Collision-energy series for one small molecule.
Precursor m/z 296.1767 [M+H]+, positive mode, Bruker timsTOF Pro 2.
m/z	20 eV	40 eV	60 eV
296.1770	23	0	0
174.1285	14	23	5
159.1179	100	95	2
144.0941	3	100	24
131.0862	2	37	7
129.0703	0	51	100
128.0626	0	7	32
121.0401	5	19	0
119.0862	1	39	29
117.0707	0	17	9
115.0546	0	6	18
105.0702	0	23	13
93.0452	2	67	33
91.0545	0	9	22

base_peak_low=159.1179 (C12H15+); base_peak_high=129.0703 (C10H9+)
- Product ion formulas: 174.1285 C12H16N+; 159.1179 C12H15+; 144.0941 C11H12+; 131.0862 C10H11+; 129.0703 C10H9+; 128.0626 C10H8+; 121.0401 C6H5N2O+; 119.0862 C9H11+
- Neutral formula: C18H21N3O
- SMILES: c1(C2CCCN2C(=O)c2nccnc2C)ccc(C)c(C)c1
